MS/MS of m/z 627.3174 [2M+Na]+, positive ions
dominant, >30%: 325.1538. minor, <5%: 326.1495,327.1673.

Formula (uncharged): C17H22N2O3
Instrument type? Bruker timsTOF Pro 2
Energy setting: 20 eV
Collision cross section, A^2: 237.9
